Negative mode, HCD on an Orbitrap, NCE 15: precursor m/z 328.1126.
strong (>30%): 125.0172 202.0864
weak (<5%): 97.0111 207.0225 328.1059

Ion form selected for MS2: [M-H]-
Formula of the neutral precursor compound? C17H19N3O2S
Can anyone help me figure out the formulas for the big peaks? 207.0225 C9H7N2O2S-; 202.0864 C12H12NO2-
Give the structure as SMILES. Cc1ccc(NC(=O)CCC(=O)NN=Cc2cccs2)cc1C
